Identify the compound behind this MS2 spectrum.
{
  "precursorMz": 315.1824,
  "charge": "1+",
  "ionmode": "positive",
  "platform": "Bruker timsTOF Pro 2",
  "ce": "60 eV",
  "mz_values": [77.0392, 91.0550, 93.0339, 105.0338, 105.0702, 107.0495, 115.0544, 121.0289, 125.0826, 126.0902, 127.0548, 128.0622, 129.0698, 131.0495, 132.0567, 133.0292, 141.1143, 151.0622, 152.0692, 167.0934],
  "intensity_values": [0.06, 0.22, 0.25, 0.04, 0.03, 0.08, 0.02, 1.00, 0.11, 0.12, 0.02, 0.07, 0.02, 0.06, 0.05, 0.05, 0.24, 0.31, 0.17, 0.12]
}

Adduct [M+H]+ -> M = 315.1824 - 1.0073 = 314.1751 Da
Within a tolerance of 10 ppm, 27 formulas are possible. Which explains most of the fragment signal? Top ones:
C14H23FN4O3 -0.9 ppm, 96%
C15H27N2O3P -2.6 ppm, 81%
C17H22N4O2 +2.7 ppm, 100%
C9H27ClN8S -5.3 ppm, 67%
C14H26N4O2S -8.0 ppm, 92%
With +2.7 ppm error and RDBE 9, C17H22N4O2 fits the fragments better than the alternatives.
Taking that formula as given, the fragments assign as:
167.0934 C7H11N4O+, loss of C10H12O
151.0622 C6H7N4O+, loss of C11H16O
141.1143 C6H13N4+, loss of C11H10O2
128.0622 C10H8+, loss of C7H15N4O2
125.0826 C5H9N4+, loss of C12H14O2
121.0289 C7H5O2+, loss of C10H18N4
107.0495 C7H7O+, loss of C10H16N4O
93.0339 C6H5O+, loss of C11H18N4O
91.0550 C7H7+, loss of C10H16N4O2
Verdict: CC(C)c1nc(NC(=O)c2ccccc2OC2CCC2)n(C)n1 (formula C17H22N4O2).
